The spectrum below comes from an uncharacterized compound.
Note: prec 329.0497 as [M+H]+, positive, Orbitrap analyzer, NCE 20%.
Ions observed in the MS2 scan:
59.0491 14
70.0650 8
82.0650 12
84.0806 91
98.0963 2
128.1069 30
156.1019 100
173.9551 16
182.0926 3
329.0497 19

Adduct [M+H]+ -> M = 329.0497 - 1.0073 = 328.0424 Da
Elemental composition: C13H17BrN2O3, +0.5 ppm, RDBE 6.
What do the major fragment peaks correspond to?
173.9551 C5H5BrNO+, loss of C8H13NO2
156.1019 C8H14NO2+, loss of C5H4BrNO
128.1069 C7H14NO+, loss of C6H4BrNO2
84.0806 C5H10N+, loss of C8H8BrNO3
59.0491 C3H7O+, loss of C10H11BrN2O2
Matched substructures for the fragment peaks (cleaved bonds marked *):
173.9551 *Oc1ncccc1Br
156.1019 *C1CCN(C(=O)COCC)C1
59.0491 *COCC
Conclusion: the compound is CCOCC(=O)N1CCC(Oc2ncccc2Br)C1, formula C13H17BrN2O3.
Why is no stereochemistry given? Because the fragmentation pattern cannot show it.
